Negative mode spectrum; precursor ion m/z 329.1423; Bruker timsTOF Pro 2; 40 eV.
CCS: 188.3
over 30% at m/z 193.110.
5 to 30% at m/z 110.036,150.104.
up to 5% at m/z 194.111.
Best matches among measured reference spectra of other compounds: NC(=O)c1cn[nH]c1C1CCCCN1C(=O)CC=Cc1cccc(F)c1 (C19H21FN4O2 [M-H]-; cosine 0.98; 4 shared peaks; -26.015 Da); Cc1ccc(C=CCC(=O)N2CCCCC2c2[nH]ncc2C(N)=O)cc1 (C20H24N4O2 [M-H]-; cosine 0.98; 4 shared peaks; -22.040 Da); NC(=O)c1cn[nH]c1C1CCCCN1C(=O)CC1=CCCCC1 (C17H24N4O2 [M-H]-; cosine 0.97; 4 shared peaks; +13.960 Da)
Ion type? [M-H]-
Identify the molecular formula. C17H19FN4O2
Fragment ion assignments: 193.110 C9H13N4O-, 110.036 C4H4N3O-
The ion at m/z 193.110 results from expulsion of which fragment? C8H5FO
Structure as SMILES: NC(=O)c1cn[nH]c1C1CCCCN1C(=O)Cc1ccccc1F
State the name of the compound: 5-{1-[2-(2-fluorophenyl)acetyl]piperidin-2-yl}-1H-pyrazole-4-carboxamide
